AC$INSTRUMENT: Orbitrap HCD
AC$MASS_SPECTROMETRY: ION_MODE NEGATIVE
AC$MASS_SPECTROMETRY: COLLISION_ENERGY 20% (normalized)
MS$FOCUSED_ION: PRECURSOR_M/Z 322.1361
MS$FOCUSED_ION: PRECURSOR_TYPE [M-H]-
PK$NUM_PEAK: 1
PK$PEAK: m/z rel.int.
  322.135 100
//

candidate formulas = C19H18FN3O (0.0 ppm), C11H19F6N3O (+0.4 ppm), C13H23ClF5N (-1.7 ppm), C14H18F5N3 (+4.0 ppm), C8H21ClF3N7O (-4.5 ppm); 18 CHNOPSFCl formulas within 5 ppm
formula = C19H18FN3O
